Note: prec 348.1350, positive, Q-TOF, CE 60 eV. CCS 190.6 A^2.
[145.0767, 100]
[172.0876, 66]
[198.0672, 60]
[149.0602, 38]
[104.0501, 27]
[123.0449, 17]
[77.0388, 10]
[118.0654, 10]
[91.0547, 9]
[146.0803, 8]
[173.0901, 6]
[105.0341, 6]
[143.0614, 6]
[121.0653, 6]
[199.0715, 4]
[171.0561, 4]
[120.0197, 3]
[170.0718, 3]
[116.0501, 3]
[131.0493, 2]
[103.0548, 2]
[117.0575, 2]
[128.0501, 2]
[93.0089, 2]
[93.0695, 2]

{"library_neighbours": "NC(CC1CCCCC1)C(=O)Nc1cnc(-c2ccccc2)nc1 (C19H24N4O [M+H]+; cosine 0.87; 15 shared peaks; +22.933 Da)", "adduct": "[M+H]+", "candidate_formulas": "C14H22ClF4NO2 (+0.6 ppm), C20H17N3O3 (+2.1 ppm), C18H22NO4P (-2.7 ppm), C15H23FNO5P (-5.9 ppm); 76 CHNOPSFCl formulas within 10 ppm", "formula": "C20H17N3O3", "diagnostic_ions": "91.0547 = benzyl/tropylium, 77.0388 = phenyl", "smiles": "c1nc(-c2ccccc2)ncc1NC(=O)Cc1ccc2c(c1)OCCO2", "name": "2-(2,3-dihydro-1,4-benzodioxin-6-yl)-N-(2-phenylpyrimidin-5-yl)acetamide"}
